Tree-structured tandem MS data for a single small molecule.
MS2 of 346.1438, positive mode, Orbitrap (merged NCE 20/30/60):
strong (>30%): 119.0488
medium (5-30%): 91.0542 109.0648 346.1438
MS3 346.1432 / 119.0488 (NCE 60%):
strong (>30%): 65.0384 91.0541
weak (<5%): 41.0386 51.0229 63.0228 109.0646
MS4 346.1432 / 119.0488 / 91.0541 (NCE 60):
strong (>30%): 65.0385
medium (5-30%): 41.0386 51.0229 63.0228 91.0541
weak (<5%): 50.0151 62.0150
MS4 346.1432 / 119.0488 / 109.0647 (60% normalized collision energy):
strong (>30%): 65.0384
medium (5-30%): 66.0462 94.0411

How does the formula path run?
C22H20NO3+, minus C14H13NO2 gives C8H7O+, minus CO gives C7H7+
Question: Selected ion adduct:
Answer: [M+H]+
Question: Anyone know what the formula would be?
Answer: C22H19NO3
Question: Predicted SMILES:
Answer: Cc1cccc(C(=O)Nc2cccc(OC(=O)c3cccc(C)c3)c2)c1
